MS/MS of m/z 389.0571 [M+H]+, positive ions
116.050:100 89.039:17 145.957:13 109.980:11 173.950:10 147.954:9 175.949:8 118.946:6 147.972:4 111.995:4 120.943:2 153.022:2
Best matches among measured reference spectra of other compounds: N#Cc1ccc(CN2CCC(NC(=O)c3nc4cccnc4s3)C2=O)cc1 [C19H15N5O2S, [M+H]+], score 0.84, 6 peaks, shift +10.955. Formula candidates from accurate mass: C18H14Cl2N4O2 (+1.1 ppm), C19H9ClN6O2 (+5.9 ppm), C19H17ClN2OS2 (+7.1 ppm), C12H18Cl2F4O5 (+7.9 ppm); 230 CHNOPSFCl formulas within 10 ppm. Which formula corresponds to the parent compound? C18H14Cl2N4O2. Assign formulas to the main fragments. 173.950 C6H2Cl2NO+; 145.957 C5H2Cl2N+; 116.050 C8H6N+; 109.980 C5HClN+; 89.039 C7H5+. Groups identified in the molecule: amide; lactam; nitrile; benzene ring; pyridine; aryl chloride. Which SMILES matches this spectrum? N#Cc1ccc(CN2CCC(NC(=O)c3c(Cl)cncc3Cl)C2=O)cc1. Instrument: Bruker timsTOF Pro 2. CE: 60 eV. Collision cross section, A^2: 193.1.
